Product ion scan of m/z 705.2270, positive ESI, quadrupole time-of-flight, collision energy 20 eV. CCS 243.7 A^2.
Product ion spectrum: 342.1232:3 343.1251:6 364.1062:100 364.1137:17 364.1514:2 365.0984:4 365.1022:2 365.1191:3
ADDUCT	[2M+Na]+
FORMULA	C18H16FN3O3
